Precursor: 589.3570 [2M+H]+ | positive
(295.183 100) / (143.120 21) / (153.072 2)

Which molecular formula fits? C16H23FN2O2. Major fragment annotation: 143.120 C7H15N2O+. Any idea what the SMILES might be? COc1ccc(F)cc1C(C)NC1CCN(C(C)=O)CC1. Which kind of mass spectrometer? Bruker timsTOF Pro 2. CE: 20 eV. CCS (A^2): 243.1.
